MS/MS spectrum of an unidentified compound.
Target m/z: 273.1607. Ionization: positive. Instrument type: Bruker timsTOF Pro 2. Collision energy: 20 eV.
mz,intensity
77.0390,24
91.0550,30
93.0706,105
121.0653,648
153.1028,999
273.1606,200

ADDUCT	[M+H]+
FRAGMENTS	153.1028 C8H13N2O+; 121.0653 C8H9O+; 93.0706 C7H9+
FORMULA	C16H20N2O2
GROUPS	alcohol; benzene ring; pyrimidine
SMILES	CC(C)(C)c1cc(=O)n(Cc2ccc(CO)cc2)cn1
